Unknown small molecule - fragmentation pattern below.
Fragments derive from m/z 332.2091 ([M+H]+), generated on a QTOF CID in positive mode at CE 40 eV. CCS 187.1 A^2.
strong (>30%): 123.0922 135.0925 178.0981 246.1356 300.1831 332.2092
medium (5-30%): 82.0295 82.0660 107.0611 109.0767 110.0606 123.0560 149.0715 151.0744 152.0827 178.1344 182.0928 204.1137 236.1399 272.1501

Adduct [M+H]+ -> M = 332.2091 - 1.0073 = 331.2018 Da
The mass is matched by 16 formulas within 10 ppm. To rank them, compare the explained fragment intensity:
C17H25N5O2 +3.0 ppm, 100%
C14H26FN5O3 -0.4 ppm, 72%
C15H30N3O3P -2.0 ppm, 72%
C12H26ClN9 +5.6 ppm, 70%
The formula C17H25N5O2 best accounts for the observed fragments, at +3.0 ppm and RDBE 8.
How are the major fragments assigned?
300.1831 C16H22N5O+, loss of methanol (CH4O)
246.1356 C12H16N5O+, loss of C5H10O
182.0928 C8H12N3O2+, loss of C9H14N2
178.0981 C9H12N3O+, loss of C8H14N2O
152.0827 C7H10N3O+, loss of C10H16N2O
135.0925 C8H11N2+, loss of C9H15N3O2
123.0922 C7H11N2+, loss of C10H15N3O2
123.0560 C6H7N2O+, loss of C11H19N3O
82.0660 C5H8N+, loss of C12H18N4O2
Fragment-to-structure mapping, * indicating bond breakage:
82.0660 *C1CCN(*)CC1
Formula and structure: C17H25N5O2; C(C)n1cc(C2CCN(c3cc(OC)nc(COC)n3)CC2)cn1
